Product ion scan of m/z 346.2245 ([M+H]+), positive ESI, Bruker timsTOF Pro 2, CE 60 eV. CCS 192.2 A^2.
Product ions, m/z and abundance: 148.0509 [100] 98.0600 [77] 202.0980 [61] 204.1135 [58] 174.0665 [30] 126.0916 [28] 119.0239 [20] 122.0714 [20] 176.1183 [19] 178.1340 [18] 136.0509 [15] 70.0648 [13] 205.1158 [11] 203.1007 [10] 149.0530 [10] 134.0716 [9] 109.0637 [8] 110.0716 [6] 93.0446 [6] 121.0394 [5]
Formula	C18H27N5O2
Smiles	O=C(NCCCN1CCCC1=O)Nc1ccc(N2CCCCC2)nc1
